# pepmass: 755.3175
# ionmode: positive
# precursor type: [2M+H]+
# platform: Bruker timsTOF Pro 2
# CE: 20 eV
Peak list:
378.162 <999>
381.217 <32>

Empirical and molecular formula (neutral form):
C22H20FN3O2
What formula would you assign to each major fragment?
378.162 C22H21FN3O2+
How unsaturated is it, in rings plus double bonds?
14
